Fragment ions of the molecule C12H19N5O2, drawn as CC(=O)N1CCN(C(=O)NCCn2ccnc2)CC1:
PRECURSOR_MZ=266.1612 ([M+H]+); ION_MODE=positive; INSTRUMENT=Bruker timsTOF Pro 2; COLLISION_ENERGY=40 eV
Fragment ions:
below 5%: m/z 70.029	155.082
5-30%: m/z 70.065	71.061	86.060	87.055	180.114
above 30% of base peak: m/z 112.076	113.071	156.114	198.125
